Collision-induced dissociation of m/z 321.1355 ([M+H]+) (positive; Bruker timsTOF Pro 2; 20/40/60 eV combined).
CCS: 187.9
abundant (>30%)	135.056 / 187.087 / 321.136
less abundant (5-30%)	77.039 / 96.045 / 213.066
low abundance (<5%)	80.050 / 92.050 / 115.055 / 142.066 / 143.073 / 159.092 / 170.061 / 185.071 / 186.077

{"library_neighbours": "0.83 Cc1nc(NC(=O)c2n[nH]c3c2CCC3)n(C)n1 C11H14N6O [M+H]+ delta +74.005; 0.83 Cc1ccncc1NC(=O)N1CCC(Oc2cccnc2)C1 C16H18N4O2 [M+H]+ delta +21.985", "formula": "C18H16N4O2", "smiles": "O=C(Nc1cccc(Oc2ccncc2)c1)c1cc(C2CC2)[nH]n1"}
